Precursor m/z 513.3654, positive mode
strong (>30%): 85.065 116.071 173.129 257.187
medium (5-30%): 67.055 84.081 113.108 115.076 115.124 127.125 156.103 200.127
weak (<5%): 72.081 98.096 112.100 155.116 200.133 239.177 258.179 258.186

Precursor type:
[2M+H]+
Give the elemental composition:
C13H24N2O3
Which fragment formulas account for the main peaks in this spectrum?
173.129 C8H17N2O2+, 116.071 C5H10NO2+, 85.065 C5H9O+
In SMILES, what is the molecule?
CC1CN(C(=O)COCC2CCCO2)CC(C)N1
Instrument:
Bruker timsTOF Pro 2
Which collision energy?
60 eV
Collision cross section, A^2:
229.4
